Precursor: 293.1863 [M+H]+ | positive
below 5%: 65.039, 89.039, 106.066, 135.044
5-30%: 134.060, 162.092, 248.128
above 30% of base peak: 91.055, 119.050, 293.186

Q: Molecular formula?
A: C16H24N2O3
Q: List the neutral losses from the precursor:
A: C2H7N (dimethylamine or ethylamine) to 248.128
Q: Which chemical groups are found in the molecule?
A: amide; alcohol; tertiary amine; benzene ring
Q: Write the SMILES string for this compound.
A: CN(C)Cc1cccc(C(=O)NCC2CCC(CO)O2)c1
Q: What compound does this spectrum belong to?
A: 3-[(dimethylamino)methyl]-N-{[(2R,5S)-5-(hydroxymethyl)oxolan-2-yl]methyl}benzamide
Q: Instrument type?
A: Bruker timsTOF Pro 2
Q: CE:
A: stepped 20/40/60 eV
Q: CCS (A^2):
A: 166.8
